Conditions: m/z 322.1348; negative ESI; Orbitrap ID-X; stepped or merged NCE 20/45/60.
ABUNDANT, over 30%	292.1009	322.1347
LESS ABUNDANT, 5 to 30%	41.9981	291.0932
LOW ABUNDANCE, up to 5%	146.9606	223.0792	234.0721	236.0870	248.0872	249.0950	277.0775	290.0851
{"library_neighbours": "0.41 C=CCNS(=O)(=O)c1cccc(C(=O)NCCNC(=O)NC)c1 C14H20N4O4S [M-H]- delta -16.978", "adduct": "[M-H]-", "candidate_formulas": "C8H20F3N5O5 (+1.3 ppm), C12H23FN3O4P (+3.3 ppm), C12H26N3O3PS (-3.6 ppm), C19H18FN3O (-4.1 ppm); 18 CHNOPSFCl formulas within 5 ppm", "formula": "C19H18FN3O", "diagnostic_ions": "41.9981 = cyanate", "class": "Indoles", "groups": "lactam, secondary amine, benzene ring, indole, aryl fluoride", "smiles": "CNCc1ccc(-c2[nH]c3cc(F)cc4c3c2CCNC4=O)cc1", "name": "Rucaparib"}
